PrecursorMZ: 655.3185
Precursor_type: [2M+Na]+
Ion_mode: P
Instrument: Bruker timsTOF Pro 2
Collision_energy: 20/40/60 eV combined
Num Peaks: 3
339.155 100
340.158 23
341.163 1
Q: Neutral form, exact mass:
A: 316.1648
Q: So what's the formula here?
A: C15H20N6O2
Q: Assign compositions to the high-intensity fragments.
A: 339.155 C15H20N6NaO2+
